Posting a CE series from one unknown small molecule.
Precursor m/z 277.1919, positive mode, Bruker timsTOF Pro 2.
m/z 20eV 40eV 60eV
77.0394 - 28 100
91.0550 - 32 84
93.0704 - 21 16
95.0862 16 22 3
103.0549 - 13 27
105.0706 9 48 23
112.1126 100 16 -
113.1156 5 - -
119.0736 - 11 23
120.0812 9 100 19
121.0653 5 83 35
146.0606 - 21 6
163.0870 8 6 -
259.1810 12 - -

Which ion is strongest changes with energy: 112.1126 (C7H14N+) at the low end, 77.0394 (C6H5+) at the high end.
Question: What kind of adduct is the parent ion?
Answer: [M+H]+
Question: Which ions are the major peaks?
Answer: 259.1810 C16H23N2O+, 146.0606 C9H8NO+, 121.0653 C8H9O+, 120.0812 C8H10N+, 119.0736 C8H9N+, 112.1126 C7H14N+, 105.0706 C8H9+, 103.0549 C8H7+
Question: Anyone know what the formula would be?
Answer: C16H24N2O2
Question: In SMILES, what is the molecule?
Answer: O=C(NCc1cccc(CO)c1)NCC1(CC)CCC1
